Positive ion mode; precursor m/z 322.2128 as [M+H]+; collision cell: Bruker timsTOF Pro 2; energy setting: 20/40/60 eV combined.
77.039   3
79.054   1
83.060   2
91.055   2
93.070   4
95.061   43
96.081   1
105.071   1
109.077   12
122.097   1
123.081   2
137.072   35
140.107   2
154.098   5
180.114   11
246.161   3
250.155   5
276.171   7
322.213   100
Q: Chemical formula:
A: C17H27N3O3
Q: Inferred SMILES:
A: CCOC1CC(NC(=O)CCc2cncn2C)C12CCOCC2
